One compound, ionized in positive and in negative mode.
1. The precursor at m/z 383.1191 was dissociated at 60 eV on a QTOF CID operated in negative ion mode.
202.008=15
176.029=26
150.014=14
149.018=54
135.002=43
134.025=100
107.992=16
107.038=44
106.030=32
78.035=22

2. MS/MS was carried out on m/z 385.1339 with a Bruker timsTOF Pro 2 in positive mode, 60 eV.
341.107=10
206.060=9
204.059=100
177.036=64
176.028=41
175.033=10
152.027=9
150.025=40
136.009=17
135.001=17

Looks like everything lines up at 384.1264 from 383.1191 as [M-H]-, 384.1266 from 385.1339 as [M+H]+ neutral.
FORMULA	C19H20N4O3S
FRAGMENTS	from the [M+H]+ precursor, 341.107 C17H17N4O2S+, 204.059 C10H10N3S+, 176.028 C8H6N3S+, 136.009 C6H4N2S+, 135.001 C6H3N2S+
SMILES	COCOc1ccc(NC(=O)C2CCCN2c2ncnc3sccc23)cc1
